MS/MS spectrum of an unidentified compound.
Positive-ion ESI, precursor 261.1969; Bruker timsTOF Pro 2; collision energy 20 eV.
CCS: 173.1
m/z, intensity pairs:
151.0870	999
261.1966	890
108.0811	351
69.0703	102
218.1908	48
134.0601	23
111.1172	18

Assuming [M+H]+, subtracting the adduct gives 261.1969 - 1.0073 = 260.1896 Da for the neutral.
5 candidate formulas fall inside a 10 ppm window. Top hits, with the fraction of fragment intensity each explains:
C13H25FN2O2 -1.5 ppm, 8%
C16H24N2O +2.9 ppm, 100%
C14H29O2P -3.4 ppm, 8%
C15H29ClO -4.1 ppm, 8%
C9H21FN8 +8.8 ppm, 31%
Peak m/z 218.1908 is consistent with C15H24N+, a subformula of C16H24N2O but not of C9H21FN8.
best_formula=C16H24N2O ppm_error=+2.9 rdbe=6
Sub-formulas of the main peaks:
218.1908 C15H24N+, loss of isocyanic acid (CHNO)
151.0870 C8H11N2O+, loss of C8H14
108.0811 C7H10N+, loss of C9H15NO
69.0703 C5H9+, loss of C11H16N2O
Substructures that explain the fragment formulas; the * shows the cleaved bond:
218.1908 *c1ccc(C)c(NCCCC2CCCC2)c1
151.0870 *Nc1cc(C(N)=O)ccc1C
108.0811 *Nc1cc(*)ccc1C
69.0703 *C1CCCC1
Structure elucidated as Cc1ccc(C(N)=O)cc1NCCCC1CCCC1; its formula is C16H24N2O.
